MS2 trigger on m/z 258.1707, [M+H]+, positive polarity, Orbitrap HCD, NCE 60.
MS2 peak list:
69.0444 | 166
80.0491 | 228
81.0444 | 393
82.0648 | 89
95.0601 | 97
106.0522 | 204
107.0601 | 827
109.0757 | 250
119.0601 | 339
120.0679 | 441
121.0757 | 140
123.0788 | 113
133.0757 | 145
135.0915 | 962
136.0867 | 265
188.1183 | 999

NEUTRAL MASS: 257.1640
PRECURSOR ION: C14H20N5+
FRAGMENTS: 188.1183 C11H14N3+, 136.0867 C7H10N3+, 135.0915 C8H11N2+, 120.0679 C7H8N2+, 119.0601 C7H7N2+, 109.0757 C6H9N2+, 107.0601 C6H7N2+, 81.0444 C4H5N2+
FORMULA: C14H19N5
RDBE: 8
GROUPS: aniline nitrogen, piperidine, imidazole
SMILES: Cc1cnc(C)c(N2CCC(c3ncc[nH]3)CC2)n1
